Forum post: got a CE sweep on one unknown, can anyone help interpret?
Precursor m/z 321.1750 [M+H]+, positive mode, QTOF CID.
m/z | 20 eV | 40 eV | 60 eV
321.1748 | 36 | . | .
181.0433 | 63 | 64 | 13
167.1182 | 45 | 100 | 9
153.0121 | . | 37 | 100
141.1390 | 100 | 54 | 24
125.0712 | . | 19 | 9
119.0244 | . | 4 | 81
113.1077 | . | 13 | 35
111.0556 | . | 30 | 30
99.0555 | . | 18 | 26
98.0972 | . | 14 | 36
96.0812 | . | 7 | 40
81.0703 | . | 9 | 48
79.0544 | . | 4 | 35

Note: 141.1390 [C8H17N2+] is the top peak at low CE, replaced by 153.0121 [C6H5N2OS+] once the energy is high.
What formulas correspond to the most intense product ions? 181.0433 C8H9N2OS+; 167.1182 C9H15N2O+; 153.0121 C6H5N2OS+; 141.1390 C8H17N2+; 119.0244 C6H3N2O+; 113.1077 C6H13N2+; 99.0555 C4H7N2O+; 98.0972 C6H12N+
What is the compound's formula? C16H24N4OS
Connectivity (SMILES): CCSc1ccc(NC(=O)N2CCC3CCC(C2)N3C)cn1
